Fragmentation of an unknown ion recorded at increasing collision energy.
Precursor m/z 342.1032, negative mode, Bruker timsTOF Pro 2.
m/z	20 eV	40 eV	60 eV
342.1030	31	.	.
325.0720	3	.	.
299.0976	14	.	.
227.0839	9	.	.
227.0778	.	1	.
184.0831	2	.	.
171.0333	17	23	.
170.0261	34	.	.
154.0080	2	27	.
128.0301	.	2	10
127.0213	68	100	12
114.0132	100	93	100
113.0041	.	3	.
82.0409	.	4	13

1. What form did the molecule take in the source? [M-H]-
2. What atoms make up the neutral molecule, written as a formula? C16H17N5O2S
3. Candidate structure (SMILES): c1cccc(-c2cnc(C(C)Sc3nnc(C)n3CC(N)=O)o2)c1
